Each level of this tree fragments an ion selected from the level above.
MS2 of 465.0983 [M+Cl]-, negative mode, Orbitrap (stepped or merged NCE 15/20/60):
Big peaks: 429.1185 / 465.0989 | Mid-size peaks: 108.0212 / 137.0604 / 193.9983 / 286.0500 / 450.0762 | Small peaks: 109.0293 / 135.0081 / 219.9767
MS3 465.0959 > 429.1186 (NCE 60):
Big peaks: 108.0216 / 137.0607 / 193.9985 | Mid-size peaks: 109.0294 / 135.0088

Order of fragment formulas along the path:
C20H22Cl2F3N2O3- -(ClH)-> C20H21ClF3N2O3-
Formula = C20H22ClF3N2O3
Smiles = CCOc1cccc(OCCN(C)C)c1C(=O)Nc1ccc(Cl)c(C(F)(F)F)c1
